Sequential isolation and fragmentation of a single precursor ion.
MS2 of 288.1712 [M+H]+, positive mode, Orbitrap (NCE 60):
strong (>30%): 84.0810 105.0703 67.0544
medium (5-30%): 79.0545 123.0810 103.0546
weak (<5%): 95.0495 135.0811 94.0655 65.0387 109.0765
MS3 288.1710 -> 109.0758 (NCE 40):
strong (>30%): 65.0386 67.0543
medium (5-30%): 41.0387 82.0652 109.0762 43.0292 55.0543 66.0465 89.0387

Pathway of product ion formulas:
C16H22N3O2+ -(C10H13NO2)-> C6H9N2+
1. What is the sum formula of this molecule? C16H21N3O2
2. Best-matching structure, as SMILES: Cc1ccc(C)c(OCc2nc(C3(N)CCCC3)no2)c1
